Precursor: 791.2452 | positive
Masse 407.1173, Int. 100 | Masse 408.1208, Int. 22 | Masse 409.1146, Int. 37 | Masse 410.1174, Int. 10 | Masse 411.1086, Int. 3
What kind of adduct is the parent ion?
[2M+Na]+
Chemical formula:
C18H25ClN2O3S
Give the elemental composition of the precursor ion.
C36H50Cl2N4NaO6S2+
MS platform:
Bruker timsTOF Pro 2
Collision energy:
20/40/60 eV combined
Collision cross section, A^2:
280.6
